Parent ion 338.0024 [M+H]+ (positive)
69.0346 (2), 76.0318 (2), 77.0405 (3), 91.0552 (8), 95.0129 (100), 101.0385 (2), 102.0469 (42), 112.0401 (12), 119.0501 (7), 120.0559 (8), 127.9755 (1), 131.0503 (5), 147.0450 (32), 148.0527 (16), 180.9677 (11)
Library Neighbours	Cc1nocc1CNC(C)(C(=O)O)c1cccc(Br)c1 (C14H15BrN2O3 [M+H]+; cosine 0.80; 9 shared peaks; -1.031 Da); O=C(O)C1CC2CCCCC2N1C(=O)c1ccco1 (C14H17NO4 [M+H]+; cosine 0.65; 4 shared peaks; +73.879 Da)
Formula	C14H12BrNO4
Fragments	147.0450 C9H7O2+, 102.0469 C8H6+, 95.0129 C5H3O2+
Diagnostic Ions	77.0405 = phenyl
Smiles	CC(NC(=O)c1ccco1)(C(=O)O)c1cccc(Br)c1
Instrument	Bruker timsTOF Pro 2
Collision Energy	60 eV
Ccs	237.9
